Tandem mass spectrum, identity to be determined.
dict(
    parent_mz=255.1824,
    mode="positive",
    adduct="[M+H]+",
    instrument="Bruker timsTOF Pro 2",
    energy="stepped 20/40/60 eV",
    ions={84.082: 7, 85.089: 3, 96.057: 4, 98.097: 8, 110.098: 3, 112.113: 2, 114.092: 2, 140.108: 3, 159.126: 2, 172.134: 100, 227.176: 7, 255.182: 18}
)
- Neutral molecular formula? C12H22N4O2
- Structure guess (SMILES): COCC1CN(Cc2cnnn2C)CC(C)(C)O1
